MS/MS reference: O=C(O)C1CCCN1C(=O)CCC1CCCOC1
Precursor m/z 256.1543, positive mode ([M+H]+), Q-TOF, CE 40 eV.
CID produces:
> 30 %:
70.0650 95.0859 97.0650 116.0708
5–30 %:
67.0544 77.0386 79.0539 81.0703 93.0703 123.0806
≤ 5 %:
68.0492 69.0702 71.0491 85.0284 91.0540 114.0554
